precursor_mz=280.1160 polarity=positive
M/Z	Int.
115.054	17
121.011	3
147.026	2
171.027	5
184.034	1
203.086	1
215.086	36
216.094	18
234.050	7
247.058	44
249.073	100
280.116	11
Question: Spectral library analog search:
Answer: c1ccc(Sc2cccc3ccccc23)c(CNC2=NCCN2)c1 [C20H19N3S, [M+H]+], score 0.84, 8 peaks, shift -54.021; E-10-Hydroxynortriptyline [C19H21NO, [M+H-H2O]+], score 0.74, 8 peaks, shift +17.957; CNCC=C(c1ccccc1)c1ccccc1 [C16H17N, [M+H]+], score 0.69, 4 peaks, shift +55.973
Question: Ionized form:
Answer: [M+H]+
Question: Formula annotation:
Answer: C18H17NS
Question: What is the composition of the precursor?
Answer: C18H18NS+
Question: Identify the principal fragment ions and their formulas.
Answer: 249.073 C17H13S+; 247.058 C17H11S+; 234.050 C16H10S+; 121.011 C7H5S+
Question: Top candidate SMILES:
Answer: CNCc1ccccc1Sc1cccc2ccccc12
Question: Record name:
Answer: IFN alpha-IFNAR-IN-1
Question: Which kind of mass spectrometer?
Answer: Orbitrap ID-X
Question: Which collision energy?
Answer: stepped or merged NCE 15/20/60
